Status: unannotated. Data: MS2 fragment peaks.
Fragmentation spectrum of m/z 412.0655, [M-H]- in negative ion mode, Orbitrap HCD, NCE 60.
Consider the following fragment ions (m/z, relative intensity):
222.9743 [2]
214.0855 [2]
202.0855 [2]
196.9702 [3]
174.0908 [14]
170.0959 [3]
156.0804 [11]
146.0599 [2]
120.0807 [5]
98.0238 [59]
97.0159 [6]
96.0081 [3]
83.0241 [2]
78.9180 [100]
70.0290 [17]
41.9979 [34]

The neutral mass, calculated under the [M-H]- assumption, is 412.0655 + 1.0073 = 413.0728 Da.
Elemental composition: C20H20BrN3O2, -2.7 ppm, RDBE 12.
Fragments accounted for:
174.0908 C11H12NO-, loss of C9H7BrN2O
170.0959 C12H12N-, loss of C8H7BrN2O2
156.0804 C11H10N-, loss of C9H9BrN2O2
120.0807 C8H10N-, loss of C12H9BrN2O2
98.0238 C4H4NO2-, loss of C16H15BrN2
97.0159 C4H3NO2-, loss of C16H16BrN2
78.9180 Br-, loss of C20H19N3O2; bromide
70.0290 C3H4NO-, loss of C17H15BrN2O
41.9979 CNO-, loss of C19H19BrN2O; cyanate
Output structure Cc1ccc(N2CC(C(=O)NN=Cc3ccc(Br)cc3)CC2=O)c(C)c1, formula C20H20BrN3O2.
Configuration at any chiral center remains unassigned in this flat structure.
